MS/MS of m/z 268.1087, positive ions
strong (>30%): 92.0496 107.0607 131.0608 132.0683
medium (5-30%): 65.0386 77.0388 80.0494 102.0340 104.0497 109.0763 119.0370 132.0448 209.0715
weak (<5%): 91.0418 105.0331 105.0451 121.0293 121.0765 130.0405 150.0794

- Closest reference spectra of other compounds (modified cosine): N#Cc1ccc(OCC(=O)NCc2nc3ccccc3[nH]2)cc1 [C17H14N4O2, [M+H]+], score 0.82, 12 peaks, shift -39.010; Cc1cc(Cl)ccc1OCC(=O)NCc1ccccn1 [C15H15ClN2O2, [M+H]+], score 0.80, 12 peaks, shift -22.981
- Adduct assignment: [M+H]+
- Top-ranked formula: C15H13N3O2
- Main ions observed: 132.0683 C8H8N2+, 131.0608 C8H7N2+, 119.0370 C7H5NO+, 107.0607 C6H7N2+, 92.0496 C6H6N+
- Neutral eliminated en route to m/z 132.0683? C7H6NO2
- Detected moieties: amide, nitrile, benzene ring, pyridine
- Which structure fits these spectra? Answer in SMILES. N#Cc1ccccc1OCC(=O)NCc1ccccn1
- Instrument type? Bruker timsTOF Pro 2
- Which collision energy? 40 eV
- Collision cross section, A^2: 155.6
